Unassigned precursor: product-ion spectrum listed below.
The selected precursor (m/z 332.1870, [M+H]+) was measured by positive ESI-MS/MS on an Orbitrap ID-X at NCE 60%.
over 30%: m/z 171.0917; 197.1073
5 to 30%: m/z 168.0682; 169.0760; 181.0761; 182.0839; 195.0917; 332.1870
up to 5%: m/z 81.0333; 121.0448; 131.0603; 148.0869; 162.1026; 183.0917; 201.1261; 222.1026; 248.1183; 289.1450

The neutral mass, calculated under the [M+H]+ assumption, is 332.1870 - 1.0073 = 331.1797 Da.
14 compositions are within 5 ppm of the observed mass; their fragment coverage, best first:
C20H21N5 +0.1 ppm, 98%
C17H22FN5O -3.4 ppm, 96%
C9H24ClF2N9 -4.2 ppm, 73%
C12H22F5N5 +0.6 ppm, 5%
C16H26FNO5 +0.7 ppm, 3%
Fragment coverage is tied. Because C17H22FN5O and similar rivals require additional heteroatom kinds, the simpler C20H21N5 is chosen (+0.1 ppm; RDBE 13).
Going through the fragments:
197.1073 C13H13N2+, loss of C7H9N3
195.0917 C13H11N2+, loss of C7H11N3
171.0917 C11H11N2+, loss of C9H11N3
169.0760 C11H9N2+, loss of C9H13N3
168.0682 C11H8N2+, loss of C9H14N3
For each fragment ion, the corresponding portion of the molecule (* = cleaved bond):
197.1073 *CCC(CC*)c1ccc2cccnc2n1
195.0917 *CCC(CC*)c1ccc2cccnc2n1
So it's c1cnc2nc(C3CCN(c4ccnc(C5CC5)n4)CC3)ccc2c1, which fits C20H21N5.
